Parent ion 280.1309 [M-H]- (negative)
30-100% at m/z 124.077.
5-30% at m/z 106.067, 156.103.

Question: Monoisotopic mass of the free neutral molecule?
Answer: 281.1376
Question: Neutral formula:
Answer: C13H19N3O4
Question: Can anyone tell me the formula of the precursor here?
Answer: C13H18N3O4-
Question: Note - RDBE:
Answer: 6
Question: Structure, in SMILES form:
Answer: COC1(C(=O)Nc2ccn(CC(=O)O)n2)CCCCC1
Question: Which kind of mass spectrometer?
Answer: Bruker timsTOF Pro 2
Question: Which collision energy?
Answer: 60 eV
Question: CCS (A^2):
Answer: 180.0
